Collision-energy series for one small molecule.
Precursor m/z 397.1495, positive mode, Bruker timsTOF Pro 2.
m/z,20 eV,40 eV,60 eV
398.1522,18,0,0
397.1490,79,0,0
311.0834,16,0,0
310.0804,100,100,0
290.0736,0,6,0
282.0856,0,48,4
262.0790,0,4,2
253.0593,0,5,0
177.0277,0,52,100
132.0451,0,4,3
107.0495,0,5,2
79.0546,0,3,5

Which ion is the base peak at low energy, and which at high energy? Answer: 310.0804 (C14H11F3N3O2+) and 177.0277 (C6H4F3N2O+), respectively.
{"adduct": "[M+H]+", "fragments": "310.0804 C14H11F3N3O2+; 282.0856 C13H11F3N3O+; 177.0277 C6H4F3N2O+", "formula": "C18H19F3N4O3", "smiles": "Cc1ccc(NC(=O)c2cnn(C)c2C(F)(F)F)cc1C(=O)N1CCOCC1"}
